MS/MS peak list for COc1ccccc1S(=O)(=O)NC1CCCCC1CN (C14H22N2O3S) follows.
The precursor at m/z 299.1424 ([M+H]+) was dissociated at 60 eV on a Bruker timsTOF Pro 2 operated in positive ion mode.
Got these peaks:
MAJOR, >30%: 95.0859	77.0391. MODERATE, 5-30%: 113.0205	93.0704	92.0262	91.0551	79.0551	69.0707	67.0554. MINOR, <5%: 112.1121.
CCS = 167.4
